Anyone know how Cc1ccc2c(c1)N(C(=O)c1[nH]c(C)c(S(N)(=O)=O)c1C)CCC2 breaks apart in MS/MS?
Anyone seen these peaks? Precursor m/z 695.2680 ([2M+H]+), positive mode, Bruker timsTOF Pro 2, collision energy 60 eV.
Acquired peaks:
201.033/21.9, 174.092/53.4 [C11H12NO+]
148.112/100.0 [C10H14N+], 146.060/22.5 [C9H8NO+]
120.081/12.9 [C8H10N+]
